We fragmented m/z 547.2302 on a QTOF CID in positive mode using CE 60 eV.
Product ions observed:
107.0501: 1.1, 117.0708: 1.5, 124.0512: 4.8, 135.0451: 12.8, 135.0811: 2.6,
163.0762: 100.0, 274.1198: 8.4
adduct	[2M+H]+
formula	C14H15N3O3
groups	benzene ring, pyrimidine
smiles	Oc1cc(NCc2ccc3c(c2)OCCCO3)ncn1
